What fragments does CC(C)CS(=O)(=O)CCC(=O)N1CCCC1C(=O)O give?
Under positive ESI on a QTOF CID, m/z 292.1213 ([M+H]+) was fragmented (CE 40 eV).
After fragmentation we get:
m/z (Th)	I
70.066	100
85.011	19
87.027	71
102.985	7
105.037	63
116.071	26
124.076	27
